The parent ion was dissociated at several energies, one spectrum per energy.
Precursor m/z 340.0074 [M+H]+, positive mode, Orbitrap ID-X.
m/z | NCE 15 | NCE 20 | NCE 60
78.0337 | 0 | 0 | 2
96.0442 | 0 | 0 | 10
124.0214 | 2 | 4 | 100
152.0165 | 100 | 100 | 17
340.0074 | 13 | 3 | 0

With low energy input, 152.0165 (C7H6NOS+) is the prominent product ion; with high energy input, 124.0214 (C6H6NS+) is.
- Annotate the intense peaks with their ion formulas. 152.0165 C7H6NOS+; 124.0214 C6H6NS+
- State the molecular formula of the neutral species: C14H11Cl2N3OS
- Which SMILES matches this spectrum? O=C(CSc1ccccn1)NN=Cc1ccc(Cl)c(Cl)c1
- Identify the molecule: N'-(3,4-dichlorobenzylidene)-2-(2-pyridinylsulfanyl)acetohydrazide
